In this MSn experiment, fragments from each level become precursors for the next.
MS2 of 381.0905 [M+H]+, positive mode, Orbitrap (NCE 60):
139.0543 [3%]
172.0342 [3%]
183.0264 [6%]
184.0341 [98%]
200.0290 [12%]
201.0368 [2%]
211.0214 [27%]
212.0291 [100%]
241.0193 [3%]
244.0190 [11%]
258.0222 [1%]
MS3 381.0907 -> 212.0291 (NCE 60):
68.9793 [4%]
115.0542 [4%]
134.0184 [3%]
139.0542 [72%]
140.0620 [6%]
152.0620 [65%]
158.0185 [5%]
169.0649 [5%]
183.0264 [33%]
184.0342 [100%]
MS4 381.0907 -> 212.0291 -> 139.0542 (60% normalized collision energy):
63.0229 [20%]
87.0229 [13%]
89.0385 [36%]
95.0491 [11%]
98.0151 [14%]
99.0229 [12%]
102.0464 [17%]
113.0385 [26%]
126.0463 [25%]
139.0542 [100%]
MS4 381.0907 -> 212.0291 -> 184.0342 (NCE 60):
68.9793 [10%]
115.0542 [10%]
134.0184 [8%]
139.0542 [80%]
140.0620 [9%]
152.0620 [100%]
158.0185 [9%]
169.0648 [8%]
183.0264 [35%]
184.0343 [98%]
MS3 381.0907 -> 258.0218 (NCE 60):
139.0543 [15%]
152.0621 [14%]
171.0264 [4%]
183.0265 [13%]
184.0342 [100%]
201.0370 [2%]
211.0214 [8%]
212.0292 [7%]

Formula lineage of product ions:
C20H17N2O4S+ -(C7H9N2O3)-> C13H8OS+ -(CO)-> C12H8S+
C20H17N2O4S+ -(C7H9NO)-> C13H8NO3S+
1. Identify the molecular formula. C20H16N2O4S
2. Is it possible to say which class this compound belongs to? Anilides
3. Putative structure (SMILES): c1(Sc2ccccc2C(=O)Nc2ccccc2OC)ccc([N+](=O)[O-])cc1
4. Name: RN-18
